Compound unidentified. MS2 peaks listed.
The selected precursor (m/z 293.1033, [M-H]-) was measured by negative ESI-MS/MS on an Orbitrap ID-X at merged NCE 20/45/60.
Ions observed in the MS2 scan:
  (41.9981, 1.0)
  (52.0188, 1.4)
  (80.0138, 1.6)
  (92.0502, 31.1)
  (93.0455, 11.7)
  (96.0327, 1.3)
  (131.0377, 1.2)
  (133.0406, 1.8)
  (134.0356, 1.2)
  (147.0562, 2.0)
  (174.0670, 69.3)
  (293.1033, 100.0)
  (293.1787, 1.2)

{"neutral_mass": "294.1117", "precursor_ion": "C16H13N4O2-", "formula": "C16H14N4O2", "groups": "amide; benzene ring; pyridine; pyrazole", "smiles": "Cc1[nH]n(-c2ccccn2)c(=O)c1C(=O)Nc1ccccc1", "name": "DMT1 blocker 1"}
